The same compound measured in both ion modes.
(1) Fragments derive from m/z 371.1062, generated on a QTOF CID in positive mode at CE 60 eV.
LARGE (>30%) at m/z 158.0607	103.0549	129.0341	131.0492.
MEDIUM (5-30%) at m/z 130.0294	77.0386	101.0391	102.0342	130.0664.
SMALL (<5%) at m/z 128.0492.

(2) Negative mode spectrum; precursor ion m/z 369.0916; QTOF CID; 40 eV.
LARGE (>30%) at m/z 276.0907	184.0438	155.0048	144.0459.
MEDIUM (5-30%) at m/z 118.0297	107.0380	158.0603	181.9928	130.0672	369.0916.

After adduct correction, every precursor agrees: 370.0989 from 371.1062 as [M+H]+; 370.0989 from 369.0916 as [M-H]-.
formula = C19H18N2O4S
fragments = from the [M+H]+ precursor, 158.0607 C10H8NO+, 131.0492 C9H7O+, 130.0294 C8H4NO+, 129.0341 C9H5O+, 103.0549 C8H7+
smiles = C=C1c2ccccc2C(=O)N1CC(=O)Nc1ccc(S(=O)(=O)CC)cc1
